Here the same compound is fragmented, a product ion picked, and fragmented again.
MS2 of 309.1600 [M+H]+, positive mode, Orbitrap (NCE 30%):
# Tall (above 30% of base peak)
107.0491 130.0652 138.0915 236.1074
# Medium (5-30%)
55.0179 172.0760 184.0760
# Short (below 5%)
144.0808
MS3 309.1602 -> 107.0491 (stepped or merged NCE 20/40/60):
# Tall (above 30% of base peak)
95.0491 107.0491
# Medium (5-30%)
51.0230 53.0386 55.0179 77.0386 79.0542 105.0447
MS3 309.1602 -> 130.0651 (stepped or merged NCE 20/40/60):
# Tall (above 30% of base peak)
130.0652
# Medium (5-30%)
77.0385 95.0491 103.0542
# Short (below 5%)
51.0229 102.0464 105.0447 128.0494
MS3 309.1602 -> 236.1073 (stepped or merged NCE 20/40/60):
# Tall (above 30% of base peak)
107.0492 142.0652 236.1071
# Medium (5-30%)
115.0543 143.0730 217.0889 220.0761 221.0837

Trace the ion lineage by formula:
C19H21N2O2+ -(C12H14N2O)-> C7H7O+
C19H21N2O2+ -(C10H13NO2)-> C9H8N+
Q: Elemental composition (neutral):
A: C19H20N2O2
Q: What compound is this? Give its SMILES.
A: CN(Cc1cccc(O)c1)C(=O)CCc1c[nH]c2ccccc12
